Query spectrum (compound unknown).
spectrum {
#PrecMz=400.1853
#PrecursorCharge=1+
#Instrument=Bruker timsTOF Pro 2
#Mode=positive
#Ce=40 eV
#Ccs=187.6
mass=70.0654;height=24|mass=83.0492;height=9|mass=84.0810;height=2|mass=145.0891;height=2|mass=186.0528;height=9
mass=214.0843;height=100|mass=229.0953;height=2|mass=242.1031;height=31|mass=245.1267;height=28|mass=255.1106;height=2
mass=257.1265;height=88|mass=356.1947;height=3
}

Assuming [M+H]+, subtracting the adduct gives 400.1853 - 1.0073 = 399.1780 Da for the neutral.
Candidates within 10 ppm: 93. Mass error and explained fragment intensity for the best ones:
C19H24F3N3O3 +2.6 ppm, 100%
C17H21N9O3 +3.2 ppm, 100%
C21H25N3O5 -3.5 ppm, 100%
Tie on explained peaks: C19H24F3N3O3 vs C17H21N9O3. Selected C19H24F3N3O3 at +2.6 ppm, RDBE 8.
Proposed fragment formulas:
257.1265 C13H16F3N2+, loss of C6H9NO3
245.1267 C12H16F3N2+, loss of C7H9NO3
214.0843 C11H11F3N+, loss of C8H14N2O3
186.0528 C9H7F3N+, loss of C10H18N2O3
83.0492 C5H7O+, loss of C14H18F3N3O2
70.0654 C4H8N+, loss of C15H17F3N2O3
The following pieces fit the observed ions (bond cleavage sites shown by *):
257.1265 *Cc1cc(C(F)(F)F)ccc1N1CCN(C)CC1
245.1267 *c1cc(C(F)(F)F)ccc1N1CCN(C)CC1
Candidate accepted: CN1CCN(c2ccc(C(F)(F)F)cc2CNC(=O)C2(C(=O)O)CCC2)CC1, C19H24F3N3O3.
